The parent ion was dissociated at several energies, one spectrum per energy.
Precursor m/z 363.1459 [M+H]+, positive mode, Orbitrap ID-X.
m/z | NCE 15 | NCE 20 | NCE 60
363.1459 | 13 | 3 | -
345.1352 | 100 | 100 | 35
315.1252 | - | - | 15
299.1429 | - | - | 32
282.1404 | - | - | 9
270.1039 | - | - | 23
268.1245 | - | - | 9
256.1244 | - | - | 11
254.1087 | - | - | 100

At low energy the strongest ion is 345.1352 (C17H18FN4O3+), but at high energy 254.1087 (C15H13FN3+) outgrows it.
1. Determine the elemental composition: C17H19FN4O4
2. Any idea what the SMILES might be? c1c(-c2cnc(C(C)(C)O)nc2)c(F)c(C2CCCO2)c(N)c1[N+](=O)[O-]
